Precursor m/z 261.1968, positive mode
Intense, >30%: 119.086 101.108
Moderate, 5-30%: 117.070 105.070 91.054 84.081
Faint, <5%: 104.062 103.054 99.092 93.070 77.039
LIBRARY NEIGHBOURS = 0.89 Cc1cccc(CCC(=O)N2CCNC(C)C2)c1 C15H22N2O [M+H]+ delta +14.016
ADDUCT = [M+H]+
FORMULA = C16H24N2O
DIAGNOSTIC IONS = 91.054 = benzyl/tropylium; 77.039 = phenyl
GROUPS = amide; secondary amine; benzene ring; piperazine
SMILES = Cc1ccccc1C(C)CC(=O)N1CCNCC1C
NAME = 3-(2-methylphenyl)-1-(2-methylpiperazin-1-yl)butan-1-one
INSTRUMENT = Bruker timsTOF Pro 2
COLLISION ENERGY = 40 eV
CCS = 158.8
